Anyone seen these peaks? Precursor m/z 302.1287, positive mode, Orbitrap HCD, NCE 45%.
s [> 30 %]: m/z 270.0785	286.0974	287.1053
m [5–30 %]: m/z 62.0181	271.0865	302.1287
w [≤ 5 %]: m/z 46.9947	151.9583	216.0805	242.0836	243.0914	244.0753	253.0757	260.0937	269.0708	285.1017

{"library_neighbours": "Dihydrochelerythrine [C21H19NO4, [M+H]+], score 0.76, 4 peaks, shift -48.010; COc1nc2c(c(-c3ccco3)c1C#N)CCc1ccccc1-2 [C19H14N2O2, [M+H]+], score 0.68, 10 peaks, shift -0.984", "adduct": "[M+H]+", "neutral_mass": "301.1215", "candidate_formulas": "C19H15N3O (-0.3 ppm), C11H17ClFN7 (-1.2 ppm), C11H19N5O3S (+1.9 ppm), C9H24N3O4PS (-3.6 ppm), C16H16FN3O2 (-4.1 ppm); 18 CHNOPSFCl formulas within 5 ppm", "formula": "C19H15N3O", "fragments": "287.1053 C18H13N3O+, 286.0974 C18H12N3O+, 271.0865 C18H11N2O+, 270.0785 C18H10N2O+, 253.0757 C18H9N2+", "groups": "methoxy, nitrile, benzene ring, pyridine", "smiles": "COc1nc(N)c(C#N)c(-c2ccccc2)c1-c1ccccc1"}
